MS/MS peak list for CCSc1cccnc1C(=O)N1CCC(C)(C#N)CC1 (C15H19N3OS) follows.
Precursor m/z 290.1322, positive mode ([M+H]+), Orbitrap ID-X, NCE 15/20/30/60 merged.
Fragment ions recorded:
> 290.133 1.00 [C15H20N3OS+],
> 166.032 0.10 [C8H8NOS+],
> 138.037 0.79 [C7H8NS+],
> 136.021 0.14 [C7H6NS+],
> 105.057 0.09 [C7H7N+],
> 104.049 0.17 [C7H6N+],
> 93.057 0.09 [C6H7N+]
